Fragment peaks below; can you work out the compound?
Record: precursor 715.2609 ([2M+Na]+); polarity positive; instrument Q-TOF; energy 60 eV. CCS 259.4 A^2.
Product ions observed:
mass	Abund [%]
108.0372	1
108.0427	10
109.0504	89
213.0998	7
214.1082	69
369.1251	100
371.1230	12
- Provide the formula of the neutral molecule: C18H22N2O3S
- Total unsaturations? 9
- Suggested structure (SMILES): c1ccc(C)cc1S(=O)(=O)N(CCCNC(C)=O)c1ccccc1
